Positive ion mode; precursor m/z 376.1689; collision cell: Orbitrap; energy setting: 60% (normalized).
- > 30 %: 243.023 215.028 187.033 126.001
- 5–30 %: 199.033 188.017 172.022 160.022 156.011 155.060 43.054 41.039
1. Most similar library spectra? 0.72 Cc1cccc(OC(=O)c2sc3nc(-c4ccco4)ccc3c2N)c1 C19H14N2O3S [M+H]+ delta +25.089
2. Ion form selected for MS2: [M+H]+
3. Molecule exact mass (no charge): 375.1617
4. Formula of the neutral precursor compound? C19H25N3O3S
5. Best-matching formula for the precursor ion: C19H26N3O3S+
6. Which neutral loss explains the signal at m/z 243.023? C7H19NO
7. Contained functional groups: amide, methoxy, benzene ring, thiazole
8. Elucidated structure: CCCN(CCC)C(=O)c1ccc(NC(=O)c2scnc2COC)cc1
